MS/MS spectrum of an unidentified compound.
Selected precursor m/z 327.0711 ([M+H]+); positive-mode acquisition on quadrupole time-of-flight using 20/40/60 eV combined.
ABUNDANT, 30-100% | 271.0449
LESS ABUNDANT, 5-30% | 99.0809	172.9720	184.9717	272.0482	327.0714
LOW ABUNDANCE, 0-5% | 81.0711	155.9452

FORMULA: C14H19BrN2O2
SMILES: CCC(=O)N(CC1CCOCC1)c1ccc(Br)cn1
NAME: N-(5-bromopyridin-2-yl)-N-[(oxan-4-yl)methyl]propanamide
